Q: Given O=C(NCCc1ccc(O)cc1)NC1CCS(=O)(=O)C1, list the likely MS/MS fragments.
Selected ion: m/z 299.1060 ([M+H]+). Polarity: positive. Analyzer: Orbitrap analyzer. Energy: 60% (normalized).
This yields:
mz:146.060 ab:4 C9H8NO+, mz:136.042 ab:100 C4H10NO2S+, mz:121.064 ab:80 C8H9O+, mz:119.049 ab:5 C8H7O+, mz:119.016 ab:16 C4H7O2S+, mz:103.054 ab:21 C8H7+, mz:101.005 ab:6 C4H5OS+, mz:95.049 ab:13 C6H7O+, mz:93.069 ab:26 C7H9+, mz:91.054 ab:18 C7H7+, mz:91.021 ab:11 C3H7OS+, mz:73.010 ab:8 C3H5S+, mz:70.065 ab:7 C4H8N+, mz:56.049 ab:36 C3H6N+, mz:55.054 ab:91 C4H7+, mz:44.979 ab:4 CHS+
